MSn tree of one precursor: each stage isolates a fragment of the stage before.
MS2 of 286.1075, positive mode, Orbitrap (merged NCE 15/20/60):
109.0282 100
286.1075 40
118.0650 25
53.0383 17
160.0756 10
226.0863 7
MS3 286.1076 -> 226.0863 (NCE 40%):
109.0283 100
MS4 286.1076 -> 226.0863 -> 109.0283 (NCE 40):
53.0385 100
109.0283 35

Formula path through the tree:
C16H16NO4+ -(C2H4O2)-> C14H12NO2+ -(C8H7N)-> C6H5O2+
Adduct: [M+H]+
Formula: C16H15NO4
Smiles: c1(C(=O)N2CC(CC(=O)O)c3ccccc32)ccc(C)o1
